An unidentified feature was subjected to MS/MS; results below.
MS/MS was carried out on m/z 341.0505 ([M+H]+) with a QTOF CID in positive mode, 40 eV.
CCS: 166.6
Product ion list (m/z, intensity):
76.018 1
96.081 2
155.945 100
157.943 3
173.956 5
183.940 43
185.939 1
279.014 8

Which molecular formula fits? C14H17BrN2O3
What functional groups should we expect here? carboxylic acid, amide, pyridine, piperidine, aryl bromide
What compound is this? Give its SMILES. O=C(O)CCC1CCCN(C(=O)c2ccc(Br)cn2)C1
